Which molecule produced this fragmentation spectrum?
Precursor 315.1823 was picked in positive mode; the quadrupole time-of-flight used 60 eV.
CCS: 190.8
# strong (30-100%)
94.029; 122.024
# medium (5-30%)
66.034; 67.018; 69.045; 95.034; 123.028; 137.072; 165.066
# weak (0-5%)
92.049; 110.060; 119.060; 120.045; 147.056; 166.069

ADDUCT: [M+H]+
FORMULA: C17H22N4O2
SMILES: O=C(NCCn1ccnc1)c1ccnc(OC2CCCCC2)c1
